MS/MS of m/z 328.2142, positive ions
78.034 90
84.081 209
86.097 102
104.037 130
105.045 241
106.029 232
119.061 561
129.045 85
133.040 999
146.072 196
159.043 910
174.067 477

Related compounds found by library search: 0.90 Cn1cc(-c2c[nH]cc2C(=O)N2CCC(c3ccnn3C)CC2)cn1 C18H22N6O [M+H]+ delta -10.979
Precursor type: [M+H]+
Formula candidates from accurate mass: C17H30ClN3O (-2.5 ppm), C18H25N5O (+3.1 ppm), C10H29N7O3S (+5.1 ppm), C13H25F4N5 (+7.1 ppm), C17H29NO5 (+7.2 ppm); 16 CHNOPSFCl formulas within 10 ppm
Which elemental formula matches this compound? C18H25N5O
Formula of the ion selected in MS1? C18H26N5O+
Annotate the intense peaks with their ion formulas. 174.067 C9H8N3O+, 159.043 C8H5N3O+, 133.040 C7H5N2O+, 119.061 C7H7N2+, 105.045 C6H5N2+
Predicted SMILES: c1(-c2c[nH]cc2C(=O)N2CCN(C3CC3)CC(C)C2)cnn(C)c1
Chemical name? 1-cyclopropyl-6-methyl-4-[4-(1-methyl-1H-pyrazol-4-yl)-1H-pyrrole-3-carbonyl]-1,4-diazepane
MS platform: Bruker timsTOF Pro 2
CE: 60 eV
CCS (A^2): 172.4
